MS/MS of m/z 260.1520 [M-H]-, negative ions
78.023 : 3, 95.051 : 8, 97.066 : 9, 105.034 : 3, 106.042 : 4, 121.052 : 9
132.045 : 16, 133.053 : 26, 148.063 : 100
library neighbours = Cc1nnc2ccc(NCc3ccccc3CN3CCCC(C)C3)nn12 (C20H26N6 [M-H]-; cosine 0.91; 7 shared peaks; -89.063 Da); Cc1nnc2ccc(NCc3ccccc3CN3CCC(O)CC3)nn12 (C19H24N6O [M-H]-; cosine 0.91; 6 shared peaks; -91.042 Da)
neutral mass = 261.1590
formula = C13H19N5O
fragments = 148.063 C6H6N5-, 133.053 C6H5N4-, 121.052 C5H5N4-, 97.066 C6H9O-, 95.051 C6H7O-
smiles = Cc1nnc2ccc(NCC3CCCCC3O)nn12
instrument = Bruker timsTOF Pro 2
collision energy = 40 eV
ccs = 165.9
